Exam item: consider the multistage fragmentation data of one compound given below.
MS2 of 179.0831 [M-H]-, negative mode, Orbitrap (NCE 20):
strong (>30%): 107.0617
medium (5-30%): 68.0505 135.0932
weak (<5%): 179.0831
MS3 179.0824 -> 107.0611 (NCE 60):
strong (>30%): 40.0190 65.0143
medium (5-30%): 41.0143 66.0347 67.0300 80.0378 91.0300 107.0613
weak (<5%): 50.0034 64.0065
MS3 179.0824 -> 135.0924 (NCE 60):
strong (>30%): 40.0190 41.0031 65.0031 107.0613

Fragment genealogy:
C9H11N2O2- -(C3H4O2)-> C6H7N2-
C9H11N2O2- -(CO2)-> C8H11N2-
What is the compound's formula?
C9H12N2O2
SMILES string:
CCn1nc(C2CC2)cc1C(=O)O
